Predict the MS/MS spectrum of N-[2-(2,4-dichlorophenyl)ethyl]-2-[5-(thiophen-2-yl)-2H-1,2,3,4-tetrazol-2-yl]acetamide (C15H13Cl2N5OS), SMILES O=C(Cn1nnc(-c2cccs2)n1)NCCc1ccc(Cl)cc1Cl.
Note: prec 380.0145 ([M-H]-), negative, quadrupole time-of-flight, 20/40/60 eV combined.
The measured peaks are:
82.997 (526), 94.997 (187), 107.992 (999), 110.007 (144), 123.002 (142), 151.008 (297), 165.024 (952), 380.015 (165)
Ion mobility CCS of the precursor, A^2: 185.1
